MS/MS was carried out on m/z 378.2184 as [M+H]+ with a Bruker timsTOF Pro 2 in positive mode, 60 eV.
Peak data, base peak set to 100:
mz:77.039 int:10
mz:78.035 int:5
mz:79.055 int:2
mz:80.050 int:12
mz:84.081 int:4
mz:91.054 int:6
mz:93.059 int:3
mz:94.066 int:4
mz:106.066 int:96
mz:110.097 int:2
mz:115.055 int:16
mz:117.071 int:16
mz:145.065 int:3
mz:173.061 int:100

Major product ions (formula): 173.061 C11H9O2+; 117.071 C9H9+; 115.055 C9H7+; 106.066 C7H8N+; 80.050 C5H6N+. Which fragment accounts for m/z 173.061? C11H9O2+. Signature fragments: 84.081 = tetrahydropyridinium (piperidine type), 77.039 = phenyl. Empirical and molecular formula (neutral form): C23H27N3O2. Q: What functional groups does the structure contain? amide; tertiary amine; benzene ring; pyridine; piperidine; furan. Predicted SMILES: Cc1c(C(=O)NC2CCN(C(C)c3ccncc3)CC2)oc2c(C)cccc12.
